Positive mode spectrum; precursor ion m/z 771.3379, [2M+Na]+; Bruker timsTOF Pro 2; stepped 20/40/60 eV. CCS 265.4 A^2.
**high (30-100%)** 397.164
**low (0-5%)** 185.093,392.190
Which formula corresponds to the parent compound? C22H22N4O2
